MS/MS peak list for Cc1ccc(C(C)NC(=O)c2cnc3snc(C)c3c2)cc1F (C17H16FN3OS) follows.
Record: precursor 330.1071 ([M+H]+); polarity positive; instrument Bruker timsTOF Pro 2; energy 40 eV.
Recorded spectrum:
low abundance (<5%) | 110.007
less abundant (5-30%) | 137.077 149.017 151.033 152.088 167.028 177.013 179.028
abundant (>30%) | 194.039
CCS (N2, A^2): 185.9
